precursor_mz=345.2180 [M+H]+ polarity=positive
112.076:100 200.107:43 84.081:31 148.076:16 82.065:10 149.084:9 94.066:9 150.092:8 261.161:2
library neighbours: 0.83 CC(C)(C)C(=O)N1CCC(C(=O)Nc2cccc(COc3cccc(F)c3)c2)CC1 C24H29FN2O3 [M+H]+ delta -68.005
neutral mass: 344.2100
candidate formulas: C20H28N2O3 (+2.1 ppm), C18H25FN6 (-5.1 ppm), C14H29N6O2P (+5.1 ppm), C20H28F4 (-5.8 ppm), C17H29F5O (-9.1 ppm); 27 CHNOPSFCl formulas within 10 ppm
formula: C20H28N2O3
smiles: CC(C)(C)C(=O)N1CCC(C(=O)Nc2ccc3c(c2)CCCO3)CC1
instrument: Bruker timsTOF Pro 2
collision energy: 40 eV
ccs: 188.9
